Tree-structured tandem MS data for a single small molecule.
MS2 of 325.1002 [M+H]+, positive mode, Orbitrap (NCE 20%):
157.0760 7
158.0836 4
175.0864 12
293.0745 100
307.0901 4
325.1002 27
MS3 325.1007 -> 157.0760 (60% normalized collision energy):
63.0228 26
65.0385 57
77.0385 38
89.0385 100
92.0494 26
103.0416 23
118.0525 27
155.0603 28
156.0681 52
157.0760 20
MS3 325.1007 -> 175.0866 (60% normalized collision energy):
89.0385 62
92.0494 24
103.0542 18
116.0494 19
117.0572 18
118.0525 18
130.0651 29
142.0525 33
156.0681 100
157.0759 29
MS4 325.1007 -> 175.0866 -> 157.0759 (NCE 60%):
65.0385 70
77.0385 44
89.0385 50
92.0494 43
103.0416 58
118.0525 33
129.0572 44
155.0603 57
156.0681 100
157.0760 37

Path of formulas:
C18H17N2O2S+ -(C8H8O2S)-> C10H9N2+
Formula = C18H16N2O2S
Smiles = COC(=O)c1ccccc1SCc1nc2ccccc2nc1C
